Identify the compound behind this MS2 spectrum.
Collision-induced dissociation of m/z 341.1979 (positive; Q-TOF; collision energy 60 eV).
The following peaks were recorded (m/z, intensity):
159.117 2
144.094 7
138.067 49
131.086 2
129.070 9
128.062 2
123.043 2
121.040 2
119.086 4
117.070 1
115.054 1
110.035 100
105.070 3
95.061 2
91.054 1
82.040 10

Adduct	[M+H]+
Formula	C19H24N4O2
Smiles	CCn1cc(NC(=O)C(=O)N2CCCC2c2cccc(C)c2C)cn1
